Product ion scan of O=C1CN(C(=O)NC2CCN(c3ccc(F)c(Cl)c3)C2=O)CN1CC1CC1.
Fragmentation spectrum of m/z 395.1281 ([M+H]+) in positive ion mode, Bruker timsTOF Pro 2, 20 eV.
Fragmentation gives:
strong (>30%): 255.034 [C11H9ClFN2O2+] 284.061 [C12H12ClFN3O2+] 312.056 [C13H12ClFN3O3+]
medium (5-30%): 84.082 [C5H10N+] 141.103 [C7H13N2O+] 395.129 [C18H21ClFN4O3+]
Collision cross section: 201.9
